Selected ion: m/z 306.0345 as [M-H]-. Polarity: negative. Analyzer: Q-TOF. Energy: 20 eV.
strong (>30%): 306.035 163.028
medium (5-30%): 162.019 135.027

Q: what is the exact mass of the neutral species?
307.0411
Empirical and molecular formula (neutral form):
C15H11ClFNO3
Top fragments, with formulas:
163.028 C8H5NO3-; 162.019 C8H4NO3-
Structure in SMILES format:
O=C1COc2cccc(OCc3cccc(F)c3Cl)c2N1
